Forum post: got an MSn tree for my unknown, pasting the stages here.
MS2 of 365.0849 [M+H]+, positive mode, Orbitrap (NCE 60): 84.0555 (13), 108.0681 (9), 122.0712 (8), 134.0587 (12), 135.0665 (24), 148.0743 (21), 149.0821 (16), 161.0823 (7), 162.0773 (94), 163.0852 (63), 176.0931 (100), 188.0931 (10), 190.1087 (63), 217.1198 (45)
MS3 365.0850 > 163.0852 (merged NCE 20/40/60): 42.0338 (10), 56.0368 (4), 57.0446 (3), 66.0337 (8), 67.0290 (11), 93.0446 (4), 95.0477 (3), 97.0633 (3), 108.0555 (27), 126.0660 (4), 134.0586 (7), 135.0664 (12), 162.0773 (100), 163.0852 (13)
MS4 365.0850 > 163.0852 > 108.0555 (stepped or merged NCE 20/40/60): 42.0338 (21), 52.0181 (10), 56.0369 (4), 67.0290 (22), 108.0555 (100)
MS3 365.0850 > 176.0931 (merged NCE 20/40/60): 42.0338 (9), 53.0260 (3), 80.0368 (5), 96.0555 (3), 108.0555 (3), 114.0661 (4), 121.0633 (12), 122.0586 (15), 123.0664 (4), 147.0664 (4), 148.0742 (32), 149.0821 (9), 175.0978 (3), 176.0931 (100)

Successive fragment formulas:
C14H17N6O2S2+ -(C7H8NO2S2)-> C7H9N5+
C14H17N6O2S2+ -(C6H7NO2S2)-> C8H10N5+
1. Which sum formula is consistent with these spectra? C14H16N6O2S2
2. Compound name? 1-{3-METHYL-[1,2,4]TRIAZOLO[4,3-B]PYRIDAZIN-7-YL}-4-(THIOPHENE-2-SULFONYL)PIPERAZINE
3. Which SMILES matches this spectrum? c1(N2CCN(S(=O)(=O)c3cccs3)CC2)cnn2c(C)nnc2c1
